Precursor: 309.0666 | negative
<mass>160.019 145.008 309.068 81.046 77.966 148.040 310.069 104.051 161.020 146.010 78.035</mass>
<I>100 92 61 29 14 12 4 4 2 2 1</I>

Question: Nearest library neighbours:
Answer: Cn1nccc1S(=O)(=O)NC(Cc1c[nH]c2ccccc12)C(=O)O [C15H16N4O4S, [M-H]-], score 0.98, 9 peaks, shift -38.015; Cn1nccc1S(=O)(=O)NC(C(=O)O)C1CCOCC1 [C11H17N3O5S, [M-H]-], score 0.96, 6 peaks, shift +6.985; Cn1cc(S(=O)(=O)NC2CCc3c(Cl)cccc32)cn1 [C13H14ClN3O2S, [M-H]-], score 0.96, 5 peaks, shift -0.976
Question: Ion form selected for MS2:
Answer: [M-H]-
Question: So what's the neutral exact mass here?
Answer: 310.0736
Question: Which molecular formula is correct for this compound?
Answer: C12H14N4O4S
Question: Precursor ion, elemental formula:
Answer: C12H13N4O4S-
Question: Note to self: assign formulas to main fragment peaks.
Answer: 160.019 C4H6N3O2S-; 148.040 C8H6NO2-; 145.008 C4H5N2O2S-; 104.051 C7H6N-; 81.046 C4H5N2-; 77.966 NO2S-
Question: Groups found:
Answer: carboxylic acid; sulfonamide; pyridine; pyrazole
Question: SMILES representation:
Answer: Cn1nccc1S(=O)(=O)NC(Cc1ccncc1)C(=O)O
Question: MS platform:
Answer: Bruker timsTOF Pro 2
Question: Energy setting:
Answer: stepped 20/40/60 eV
Question: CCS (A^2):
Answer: 162.9
